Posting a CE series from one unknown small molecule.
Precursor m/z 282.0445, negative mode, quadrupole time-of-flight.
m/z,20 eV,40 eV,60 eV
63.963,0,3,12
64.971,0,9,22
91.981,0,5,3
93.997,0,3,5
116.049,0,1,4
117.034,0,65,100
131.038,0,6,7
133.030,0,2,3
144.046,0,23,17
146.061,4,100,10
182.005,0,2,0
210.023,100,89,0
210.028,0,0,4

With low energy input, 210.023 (C9H8NO3S-) is the prominent product ion; with high energy input, 117.034 (C8H5O-) is.
Which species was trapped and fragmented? [M-H]-. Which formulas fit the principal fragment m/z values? 210.023 C9H8NO3S-, 117.034 C8H5O-, 64.971 HO2S-, 63.963 O2S-. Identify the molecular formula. C12H13NO5S. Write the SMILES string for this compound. CN(CCC(=O)O)S(=O)(=O)c1cccc2ccoc12.
